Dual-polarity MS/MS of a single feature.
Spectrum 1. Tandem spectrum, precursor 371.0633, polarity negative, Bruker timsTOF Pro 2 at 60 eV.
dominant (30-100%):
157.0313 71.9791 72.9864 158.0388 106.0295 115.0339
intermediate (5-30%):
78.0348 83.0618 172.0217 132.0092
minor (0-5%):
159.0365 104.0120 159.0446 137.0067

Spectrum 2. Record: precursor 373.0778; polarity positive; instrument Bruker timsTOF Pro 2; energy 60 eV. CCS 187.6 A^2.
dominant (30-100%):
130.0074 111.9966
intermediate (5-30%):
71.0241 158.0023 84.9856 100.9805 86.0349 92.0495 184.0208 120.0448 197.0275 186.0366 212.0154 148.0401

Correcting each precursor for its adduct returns 372.0706 from 371.0633 as [M-H]-; 372.0705 from 373.0778 as [M+H]+.
FORMULA: C14H14F2N4O4S
FRAGMENTS: from the [M+H]+ precursor, 158.0023 C4H4N3O2S+, 130.0074 C3H4N3OS+, 111.9966 C3H2N3S+, 100.9805 C2HN2OS+, 86.0349 C2H4N3O+
SMILES: n1nc(SCC(=O)Nc2ccc3c(c2)OC(F)(F)O3)n(CCC)c1O
NAME: N-(2,2-difluoro-1,3-dioxaindan-5-yl)-2-[(5-hydroxy-4-propyl-4H-1,2,4-triazol-3-yl)sulfanyl]acetamide
